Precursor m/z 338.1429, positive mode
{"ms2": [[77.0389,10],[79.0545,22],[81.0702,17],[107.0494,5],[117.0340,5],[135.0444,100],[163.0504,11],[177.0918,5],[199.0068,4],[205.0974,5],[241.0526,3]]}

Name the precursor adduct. [M+H]+
Formula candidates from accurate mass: C10H23N7O2S2 (+0.5 ppm), C17H23NO4S (+2.5 ppm), C12H21ClF5N3 (+3.6 ppm), C21H15N5 (+8.5 ppm); 50 CHNOPSFCl formulas within 10 ppm
Proposed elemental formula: C17H23NO4S
Fragment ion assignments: 135.0444 C8H7O2+, 107.0494 C7H7O+, 81.0702 C6H9+, 79.0545 C6H7+, 77.0389 C6H5+
Structurally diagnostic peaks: 77.0389 = phenyl
Give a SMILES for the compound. Cc1ccc(S(=O)(=O)NCC2CC=CC2)cc1C(=O)OC(C)C
Instrument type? Bruker timsTOF Pro 2
Which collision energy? 40 eV
Collision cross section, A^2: 180.8
